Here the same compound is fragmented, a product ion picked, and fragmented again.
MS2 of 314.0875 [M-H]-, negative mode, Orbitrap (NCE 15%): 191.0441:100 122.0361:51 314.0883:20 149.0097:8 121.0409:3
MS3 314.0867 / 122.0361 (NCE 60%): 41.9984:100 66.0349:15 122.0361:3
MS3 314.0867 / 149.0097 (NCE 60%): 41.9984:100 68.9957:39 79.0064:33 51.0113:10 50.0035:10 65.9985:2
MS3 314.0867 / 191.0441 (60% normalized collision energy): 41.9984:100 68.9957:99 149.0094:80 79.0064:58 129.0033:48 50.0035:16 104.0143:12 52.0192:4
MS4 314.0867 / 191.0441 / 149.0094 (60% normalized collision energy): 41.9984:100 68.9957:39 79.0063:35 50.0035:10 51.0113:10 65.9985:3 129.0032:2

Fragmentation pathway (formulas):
C12H11F3N5O2-, minus C7H7F3N2O gives C5H4N3O-
C12H11F3N5O2-, minus C5H5N3O gives C7H6F3N2O-, minus C2H4N gives C5H2F3NO-
Q: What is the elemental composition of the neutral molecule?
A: C12H12F3N5O2
Q: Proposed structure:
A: Cc1cc(NC(=O)C(C)n2nc(C(F)(F)F)ccc2=O)n[nH]1
